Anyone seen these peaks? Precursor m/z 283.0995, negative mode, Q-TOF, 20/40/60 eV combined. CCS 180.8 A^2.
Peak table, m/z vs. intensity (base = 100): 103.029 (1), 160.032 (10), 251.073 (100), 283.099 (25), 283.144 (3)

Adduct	[M-H]-
Candidate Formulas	C15H13FN4O (-2.0 ppm), C10H16N6O2S (+4.3 ppm), C15H18F2OS (+7.5 ppm); 31 CHNOPSFCl formulas within 10 ppm
Formula	C15H13FN4O
Fragments	251.073 C14H8FN4-, 160.032 C8H3FN3-
Smiles	COc1ncccc1CNc1ncnc2c(F)cccc12
Name	8-fluoro-N-[(2-methoxypyridin-3-yl)methyl]quinazolin-4-amine
